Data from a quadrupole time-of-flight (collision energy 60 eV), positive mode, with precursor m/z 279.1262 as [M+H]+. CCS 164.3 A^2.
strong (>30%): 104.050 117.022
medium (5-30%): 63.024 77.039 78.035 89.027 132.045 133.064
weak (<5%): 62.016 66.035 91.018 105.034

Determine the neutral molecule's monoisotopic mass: 278.1179
Formula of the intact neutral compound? C13H15FN4O2
Diagnostic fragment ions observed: 105.034 = benzoyl
Functional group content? amide; alcohol; benzene ring; pyrrolidine
Substance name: [(2S,4S)-4-fluoro-1-(1-methyl-1H-1,2,3-benzotriazole-5-carbonyl)pyrrolidin-2-yl]methanol
2D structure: c12ccc(C(=O)N3CC(F)CC3CO)cc1nnn2C
